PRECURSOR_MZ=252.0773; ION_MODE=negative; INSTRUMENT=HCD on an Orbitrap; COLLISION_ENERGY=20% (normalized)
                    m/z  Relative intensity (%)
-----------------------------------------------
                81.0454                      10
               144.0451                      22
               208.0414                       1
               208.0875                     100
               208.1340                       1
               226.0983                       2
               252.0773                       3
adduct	[M-H]-
candidate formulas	C9H12ClN7 (+1.2 ppm), C14H11N3O2 (-2.2 ppm), C6H13ClFN7O (-3.3 ppm), C7H8FN9O (+3.9 ppm), C7H11N9S (-4.9 ppm); 7 CHNOPSFCl formulas within 5 ppm
formula	C14H11N3O2
fragments	208.0875 C13H10N3-; 144.0451 C9H6NO-; 81.0454 C4H5N2-
rdbe	11
smiles	Cc1nccn1-c1cc(C(=O)O)c2ccccc2n1
